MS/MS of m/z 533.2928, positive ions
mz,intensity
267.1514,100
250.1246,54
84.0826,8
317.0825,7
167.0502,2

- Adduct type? [2M+H]+
- What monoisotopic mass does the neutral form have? 266.1431
- Formula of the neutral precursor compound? C14H19FN2O2
- Note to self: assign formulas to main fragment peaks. 84.0826 C5H10N+
- State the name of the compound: 1-(3-aminopiperidin-1-yl)-3-(2-fluorophenoxy)propan-1-one
- Putative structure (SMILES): NC1CCCN(C(=O)CCOc2ccccc2F)C1
- Instrument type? Bruker timsTOF Pro 2
- Energy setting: 40 eV
- CCS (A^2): 213.3
